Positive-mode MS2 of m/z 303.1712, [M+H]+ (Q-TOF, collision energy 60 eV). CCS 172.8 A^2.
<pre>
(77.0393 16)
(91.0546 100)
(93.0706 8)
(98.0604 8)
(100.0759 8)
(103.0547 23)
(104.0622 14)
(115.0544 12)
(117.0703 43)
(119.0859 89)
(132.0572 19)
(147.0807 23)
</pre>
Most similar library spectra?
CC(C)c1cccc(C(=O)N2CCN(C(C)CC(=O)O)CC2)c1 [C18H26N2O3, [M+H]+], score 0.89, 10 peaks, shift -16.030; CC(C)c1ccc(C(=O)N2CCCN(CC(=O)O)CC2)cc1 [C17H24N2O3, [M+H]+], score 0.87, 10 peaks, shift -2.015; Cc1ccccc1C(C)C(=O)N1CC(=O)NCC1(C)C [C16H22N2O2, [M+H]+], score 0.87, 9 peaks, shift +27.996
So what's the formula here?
C17H22N2O3
Fragment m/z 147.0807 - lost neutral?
C7H12N2O2
Which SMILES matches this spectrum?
CNC(=O)C1CCN(C(=O)C2CCc3cc(C)ccc3O2)C1
